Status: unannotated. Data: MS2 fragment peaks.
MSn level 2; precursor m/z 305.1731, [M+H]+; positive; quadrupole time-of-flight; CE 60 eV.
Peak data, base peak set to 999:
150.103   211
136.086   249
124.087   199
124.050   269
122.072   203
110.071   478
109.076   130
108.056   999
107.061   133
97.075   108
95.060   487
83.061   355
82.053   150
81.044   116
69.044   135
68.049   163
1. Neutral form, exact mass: 304.1648
2. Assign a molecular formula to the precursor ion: C14H21N6O2+
3. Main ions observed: 110.071 C5H8N3+; 108.056 C5H6N3+; 95.060 C5H7N2+
4. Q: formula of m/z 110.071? C5H8N3+
5. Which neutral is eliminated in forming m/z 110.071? C9H13N3O2
6. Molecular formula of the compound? C14H20N6O2
7. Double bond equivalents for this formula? 8
8. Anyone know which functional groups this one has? lactam; tertiary amine; piperazine; pyrazole
9. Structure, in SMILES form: o1nc(CC)nc1C(C)N1CCN(c2cnn(C)c2)C(=O)C1
10. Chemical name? 4-[1-(3-ethyl-1,2,4-oxadiazol-5-yl)ethyl]-1-(1-methyl-1H-pyrazol-4-yl)piperazin-2-one
